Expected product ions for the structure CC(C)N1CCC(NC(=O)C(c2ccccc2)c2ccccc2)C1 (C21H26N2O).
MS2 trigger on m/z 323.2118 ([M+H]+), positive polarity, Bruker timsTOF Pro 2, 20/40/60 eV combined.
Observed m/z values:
**Minor, 0-5%** 87.092 [C4H11N2+] 129.139 [C7H17N2+] 151.055
**Intermediate, 5-30%** 70.065 [C4H8N+] 112.112 [C7H14N+] 152.063 165.071 [C13H9+]
**Dominant, 30-100%** 167.086 [C13H11+] 323.212 [C21H27N2O+]
Ion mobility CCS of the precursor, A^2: 181.8
